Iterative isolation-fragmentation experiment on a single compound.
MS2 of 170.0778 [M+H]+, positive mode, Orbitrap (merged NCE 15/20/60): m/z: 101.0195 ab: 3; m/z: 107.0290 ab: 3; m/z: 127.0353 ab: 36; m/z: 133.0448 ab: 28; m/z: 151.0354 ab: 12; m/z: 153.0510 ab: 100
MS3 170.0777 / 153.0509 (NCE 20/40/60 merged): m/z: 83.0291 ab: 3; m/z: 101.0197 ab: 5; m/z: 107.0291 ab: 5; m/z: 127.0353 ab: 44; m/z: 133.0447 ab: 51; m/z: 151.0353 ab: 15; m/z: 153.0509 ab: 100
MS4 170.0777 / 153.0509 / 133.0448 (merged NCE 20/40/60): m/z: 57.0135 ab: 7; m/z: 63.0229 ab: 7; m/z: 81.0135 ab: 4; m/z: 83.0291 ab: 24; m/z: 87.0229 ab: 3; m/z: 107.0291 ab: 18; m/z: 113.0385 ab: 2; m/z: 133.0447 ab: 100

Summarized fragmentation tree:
C9H10F2N+, minus H3N gives C9H7F2+, minus FH gives C9H6F+
Question: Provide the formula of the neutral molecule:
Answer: C9H9F2N
Question: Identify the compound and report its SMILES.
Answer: NC1CC1c1ccc(F)c(F)c1
